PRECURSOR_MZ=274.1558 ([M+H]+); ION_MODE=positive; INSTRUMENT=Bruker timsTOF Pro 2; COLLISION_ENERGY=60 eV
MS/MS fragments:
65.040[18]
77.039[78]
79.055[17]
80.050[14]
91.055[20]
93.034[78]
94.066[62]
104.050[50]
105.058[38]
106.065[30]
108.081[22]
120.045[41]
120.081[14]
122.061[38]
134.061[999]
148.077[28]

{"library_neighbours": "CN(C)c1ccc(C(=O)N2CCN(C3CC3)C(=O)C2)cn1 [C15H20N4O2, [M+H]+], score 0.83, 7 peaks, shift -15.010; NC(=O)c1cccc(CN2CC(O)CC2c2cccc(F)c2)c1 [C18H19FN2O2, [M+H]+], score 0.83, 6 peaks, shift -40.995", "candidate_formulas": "C7H21ClFN7O (+1.9 ppm), C15H19N3O2 (+2.9 ppm), C13H24NO3P (-3.1 ppm); 13 CHNOPSFCl formulas within 10 ppm", "formula": "C15H19N3O2", "rdbe": "8", "smiles": "c1cccc(N(C)Cc2noc(C3CC3)n2)c1OCC"}
